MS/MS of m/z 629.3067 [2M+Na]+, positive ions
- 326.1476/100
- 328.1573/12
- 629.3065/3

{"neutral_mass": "303.1583", "formula": "C16H21N3O3", "fragments": "326.1476 C16H21N3NaO3+", "instrument": "Bruker timsTOF Pro 2", "collision_energy": "20 eV", "ccs": "240.8"}
